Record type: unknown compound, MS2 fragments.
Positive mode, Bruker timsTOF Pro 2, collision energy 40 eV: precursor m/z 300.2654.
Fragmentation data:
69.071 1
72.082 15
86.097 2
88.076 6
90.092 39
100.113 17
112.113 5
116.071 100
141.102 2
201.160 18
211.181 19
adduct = [M+H]+
neutral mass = 299.2573
formula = C16H33N3O2
smiles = CC(C)C(CNC(=O)N(C)C(C)CO)N1CCCCCC1
name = 1-[2-(azepan-1-yl)-3-methylbutyl]-3-[(2S)-1-hydroxypropan-2-yl]-3-methylurea
